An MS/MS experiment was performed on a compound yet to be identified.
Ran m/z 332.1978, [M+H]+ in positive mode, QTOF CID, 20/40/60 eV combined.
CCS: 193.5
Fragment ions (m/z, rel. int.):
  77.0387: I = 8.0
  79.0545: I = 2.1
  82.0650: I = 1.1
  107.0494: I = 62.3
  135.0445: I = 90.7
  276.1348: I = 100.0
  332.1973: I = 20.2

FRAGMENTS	276.1348 C14H18N3O3+, 135.0445 C8H7O2+, 107.0494 C7H7O+
DIAGNOSTIC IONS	77.0387 = phenyl
FORMULA	C18H25N3O3
SMILES	CC(C)(C)OC(=O)c1ccc(CNc2nnc(C(C)(C)C)o2)cc1
